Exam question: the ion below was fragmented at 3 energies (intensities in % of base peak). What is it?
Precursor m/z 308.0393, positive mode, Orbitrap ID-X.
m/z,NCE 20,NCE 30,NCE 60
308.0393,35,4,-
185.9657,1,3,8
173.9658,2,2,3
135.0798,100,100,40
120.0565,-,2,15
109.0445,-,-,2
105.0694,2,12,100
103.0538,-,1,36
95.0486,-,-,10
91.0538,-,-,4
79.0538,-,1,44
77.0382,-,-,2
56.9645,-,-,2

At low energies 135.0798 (C9H11O+) dominates the spectrum; 105.0694 (C8H9+) does so at high energies.
{"adduct": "[M+H]+", "formula": "C13H14BrN3O", "smiles": "COc1cccc(CCNc2ncc(Br)cn2)c1"}
